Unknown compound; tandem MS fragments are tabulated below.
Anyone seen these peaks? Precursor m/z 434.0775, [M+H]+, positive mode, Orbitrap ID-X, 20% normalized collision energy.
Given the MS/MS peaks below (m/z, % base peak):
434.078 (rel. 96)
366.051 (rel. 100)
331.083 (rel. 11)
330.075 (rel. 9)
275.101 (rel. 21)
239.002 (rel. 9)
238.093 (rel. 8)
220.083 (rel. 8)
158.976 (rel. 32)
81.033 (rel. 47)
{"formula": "C19H17Cl2N5O3", "smiles": "Cn1c(=O)c2c(nc(NCc3ccco3)n2Cc2ccc(Cl)cc2Cl)n(C)c1=O"}
